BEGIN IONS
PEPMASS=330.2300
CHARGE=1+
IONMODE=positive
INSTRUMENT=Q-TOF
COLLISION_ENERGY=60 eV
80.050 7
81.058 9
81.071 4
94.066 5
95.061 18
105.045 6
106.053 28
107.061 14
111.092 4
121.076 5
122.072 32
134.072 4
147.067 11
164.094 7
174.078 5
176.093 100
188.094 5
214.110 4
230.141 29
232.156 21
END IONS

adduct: [M+H]+
formula: C18H27N5O
smiles: C1(C)CCN(c2nnc(-c3cccn3C)n2CC2(C)CCCO2)C1
